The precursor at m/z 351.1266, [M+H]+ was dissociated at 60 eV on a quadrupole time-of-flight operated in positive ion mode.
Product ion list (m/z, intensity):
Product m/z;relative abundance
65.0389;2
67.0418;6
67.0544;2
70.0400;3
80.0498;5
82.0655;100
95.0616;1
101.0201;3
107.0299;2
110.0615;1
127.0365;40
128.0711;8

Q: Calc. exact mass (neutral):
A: 350.1190
Q: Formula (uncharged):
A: C16H16F2N4O3
Q: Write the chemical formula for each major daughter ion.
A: 128.0711 C6H10NO2+; 127.0365 C7H5F2+; 82.0655 C5H8N+; 80.0498 C5H6N+; 70.0400 C2H4N3+; 67.0418 C4H5N+
Q: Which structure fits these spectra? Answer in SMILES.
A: O=C(Cc1cc(F)ccc1F)NC1CC(C(=O)O)CC1n1ccnn1
